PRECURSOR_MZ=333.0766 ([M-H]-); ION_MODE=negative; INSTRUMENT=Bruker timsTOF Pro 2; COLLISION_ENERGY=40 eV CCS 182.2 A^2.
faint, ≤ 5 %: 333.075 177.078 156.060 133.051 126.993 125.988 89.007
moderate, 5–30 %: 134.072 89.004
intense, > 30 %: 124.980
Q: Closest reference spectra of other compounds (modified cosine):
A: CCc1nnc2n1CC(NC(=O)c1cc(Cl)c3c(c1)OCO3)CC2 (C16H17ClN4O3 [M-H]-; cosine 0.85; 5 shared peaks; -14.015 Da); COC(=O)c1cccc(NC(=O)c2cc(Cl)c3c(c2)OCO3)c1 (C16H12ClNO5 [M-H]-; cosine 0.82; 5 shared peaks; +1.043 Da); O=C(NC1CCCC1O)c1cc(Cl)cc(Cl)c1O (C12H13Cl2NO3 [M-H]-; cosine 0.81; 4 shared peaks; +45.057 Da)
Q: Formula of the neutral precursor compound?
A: C15H15ClN4O3
Q: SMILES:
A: Cc1nnc2n1CC(NC(=O)c1cc(Cl)c3c(c1)OCO3)CC2
